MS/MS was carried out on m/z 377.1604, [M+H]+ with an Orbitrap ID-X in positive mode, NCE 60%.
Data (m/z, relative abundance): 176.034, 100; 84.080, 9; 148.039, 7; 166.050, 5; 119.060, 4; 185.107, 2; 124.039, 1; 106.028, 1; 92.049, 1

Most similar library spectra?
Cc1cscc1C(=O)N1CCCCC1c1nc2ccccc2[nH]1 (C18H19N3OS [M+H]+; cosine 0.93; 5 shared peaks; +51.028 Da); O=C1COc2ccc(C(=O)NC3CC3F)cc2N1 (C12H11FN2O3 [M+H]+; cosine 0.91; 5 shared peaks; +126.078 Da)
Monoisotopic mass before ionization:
376.1535
Which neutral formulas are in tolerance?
C21H28O2S2 (+0.1 ppm), C21H20N4O3 (-1.1 ppm), C12H22FN8O3P (-1.4 ppm), C20H24O7 (+2.4 ppm), C14H20N10OS (-2.9 ppm); 52 CHNOPSFCl formulas within 5 ppm
Provide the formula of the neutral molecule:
C21H20N4O3
What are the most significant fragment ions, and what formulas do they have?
176.034 C9H6NO3+; 148.039 C8H6NO2+; 84.080 C5H10N+
Structure, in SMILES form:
O=C1COc2ccc(C(=O)N3CCCCC3c3nc4ccccc4[nH]3)cc2N1
